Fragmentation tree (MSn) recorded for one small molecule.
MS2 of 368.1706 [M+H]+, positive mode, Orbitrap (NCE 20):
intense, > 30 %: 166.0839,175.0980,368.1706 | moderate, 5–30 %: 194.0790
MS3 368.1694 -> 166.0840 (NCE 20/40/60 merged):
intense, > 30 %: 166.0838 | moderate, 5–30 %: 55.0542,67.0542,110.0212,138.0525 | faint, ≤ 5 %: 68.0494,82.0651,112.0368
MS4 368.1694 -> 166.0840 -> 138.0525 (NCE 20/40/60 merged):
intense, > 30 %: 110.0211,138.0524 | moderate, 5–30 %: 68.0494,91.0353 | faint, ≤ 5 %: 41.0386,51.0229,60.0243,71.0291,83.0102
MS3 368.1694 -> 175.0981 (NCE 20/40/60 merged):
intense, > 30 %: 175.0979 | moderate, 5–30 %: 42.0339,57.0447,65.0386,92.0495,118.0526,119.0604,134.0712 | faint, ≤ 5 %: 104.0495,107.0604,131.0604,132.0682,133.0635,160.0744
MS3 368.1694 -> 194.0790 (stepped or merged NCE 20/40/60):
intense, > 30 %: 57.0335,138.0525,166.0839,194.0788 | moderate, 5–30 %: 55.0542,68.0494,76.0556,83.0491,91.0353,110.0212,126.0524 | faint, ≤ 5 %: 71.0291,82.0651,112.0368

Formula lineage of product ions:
C17H21F3N5O+ -(C10H10N4O)-> C7H11F3N+ -(C2H4)-> C5H7F3N+
C17H21F3N5O+ -(C8H10F3NO)-> C9H11N4+
C17H21F3N5O+ -(C9H10N4)-> C8H11F3NO+
State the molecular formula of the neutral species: C17H20F3N5O. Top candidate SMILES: Cn1cnc(-c2cccc(NC(=O)C3CCCN(CC(F)(F)F)C3)c2)n1.
